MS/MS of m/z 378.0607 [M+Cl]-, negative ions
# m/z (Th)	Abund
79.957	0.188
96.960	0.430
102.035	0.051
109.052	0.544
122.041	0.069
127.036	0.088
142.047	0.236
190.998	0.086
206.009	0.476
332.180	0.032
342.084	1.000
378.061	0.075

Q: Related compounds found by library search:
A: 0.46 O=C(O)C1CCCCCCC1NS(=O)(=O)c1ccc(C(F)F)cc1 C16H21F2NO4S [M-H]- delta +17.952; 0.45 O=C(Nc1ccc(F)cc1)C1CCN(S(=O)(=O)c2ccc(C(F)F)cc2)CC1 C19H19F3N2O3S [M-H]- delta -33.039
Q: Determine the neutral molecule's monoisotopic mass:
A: 343.0915
Q: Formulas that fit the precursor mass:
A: C13H15F2N5O2S (-0.4 ppm), C7H14F5N5O5 (-0.6 ppm), C14H21Cl2F2NO2 (-1.3 ppm), C17H20Cl2FNO (+2.0 ppm), C8H18F5N5S2 (-3.1 ppm); 39 CHNOPSFCl formulas within 5 ppm
Q: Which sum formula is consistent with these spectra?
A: C13H15F2N5O2S
Q: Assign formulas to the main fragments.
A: 342.084 C13H14F2N5O2S-, 206.009 C7H6F2NO2S-, 190.998 C7H5F2O2S-, 127.036 C7H5F2-, 109.052 C4H5N4-
Q: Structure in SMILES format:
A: O=S(=O)(c1cccc(C(F)F)c1)N1CCN(c2ncn[nH]2)CC1
Q: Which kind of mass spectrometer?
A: Orbitrap ID-X, MSn scans merged into one pseudo-MS2
Q: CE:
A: merged NCE 15/20/40/60
